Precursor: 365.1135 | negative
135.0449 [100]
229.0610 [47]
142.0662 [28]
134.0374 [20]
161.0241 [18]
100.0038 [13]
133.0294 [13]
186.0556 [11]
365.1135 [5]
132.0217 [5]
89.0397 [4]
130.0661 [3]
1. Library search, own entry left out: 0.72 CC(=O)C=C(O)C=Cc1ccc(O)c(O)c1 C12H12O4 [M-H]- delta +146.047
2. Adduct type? [M-H]-
3. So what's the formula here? C20H18N2O5
4. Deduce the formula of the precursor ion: C20H17N2O5-
5. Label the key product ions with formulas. 229.0610 C12H9N2O3-, 186.0556 C11H8NO2-, 161.0241 C9H5O3-, 142.0662 C10H8N-, 135.0449 C8H7O2-, 134.0374 C8H6O2-, 133.0294 C8H5O2-, 100.0038 C3H2NO3-
6. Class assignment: Organic acids and derivatives / Carboxylic acids and derivatives
7. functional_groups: carboxylic acid, amide, phenol, benzene ring, indole
8. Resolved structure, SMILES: O=C(C=Cc1ccc(O)c(O)c1)NC(Cc1c[nH]c2ccccc12)C(=O)O
9. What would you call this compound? N-Caffeoyltryptophan
10. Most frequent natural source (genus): Coffea
11. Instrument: Orbitrap ID-X, MSn scans merged into one pseudo-MS2
12. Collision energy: stepped or merged NCE 20/30/40/60
